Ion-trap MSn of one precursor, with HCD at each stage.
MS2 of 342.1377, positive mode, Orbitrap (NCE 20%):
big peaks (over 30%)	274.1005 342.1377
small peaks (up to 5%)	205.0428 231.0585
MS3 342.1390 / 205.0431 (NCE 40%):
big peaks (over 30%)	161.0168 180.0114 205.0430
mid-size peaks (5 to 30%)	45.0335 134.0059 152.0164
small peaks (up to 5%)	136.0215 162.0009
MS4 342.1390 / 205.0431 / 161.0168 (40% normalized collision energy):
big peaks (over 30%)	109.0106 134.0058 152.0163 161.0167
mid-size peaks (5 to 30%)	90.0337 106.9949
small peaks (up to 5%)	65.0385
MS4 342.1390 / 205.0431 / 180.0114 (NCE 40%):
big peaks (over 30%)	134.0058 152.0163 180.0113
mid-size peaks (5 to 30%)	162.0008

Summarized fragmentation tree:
C17H20N5OS+, minus C7H11N3 gives C10H9N2OS+, minus C2H4O gives C8H5N2S+
Question: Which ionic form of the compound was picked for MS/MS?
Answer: [M+H]+
Question: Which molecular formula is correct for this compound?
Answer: C17H19N5OS
Question: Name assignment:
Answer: (4-(2-(1H-pyrazol-1-yl)ethyl)piperazin-1-yl)(benzo)d(thiazol-2-yl)methanone
Question: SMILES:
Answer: O=C(c1nc2ccccc2s1)N1CCN(CCn2cccn2)CC1
